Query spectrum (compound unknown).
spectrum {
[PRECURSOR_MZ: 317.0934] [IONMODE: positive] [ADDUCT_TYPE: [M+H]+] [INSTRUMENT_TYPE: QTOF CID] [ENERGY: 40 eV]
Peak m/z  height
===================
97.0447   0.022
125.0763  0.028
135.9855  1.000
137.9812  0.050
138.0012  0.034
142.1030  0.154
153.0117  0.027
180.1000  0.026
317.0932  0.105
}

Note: [M+H]+ assumed; M = 317.0934 - 1.0073 = 316.0861 Da.
70 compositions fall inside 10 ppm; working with C14H15F3N2OS (+1.3 ppm; RDBE 7).
The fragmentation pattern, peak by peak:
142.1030 C8H13FN+, loss of C6H3F2NOS
138.0012 C6H4NOS+, loss of C8H12F3N
135.9855 C6H2NOS+, loss of C8H14F3N
Each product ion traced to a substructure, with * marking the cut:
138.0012 *C(=O)c1sccc1C#N
135.9855 *C(=O)c1sccc1C#N
Taken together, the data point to c1cc(C#N)c(C(=O)N2CCC(C(F)(F)F)C(C)(C)C2)s1 (C14H15F3N2OS).
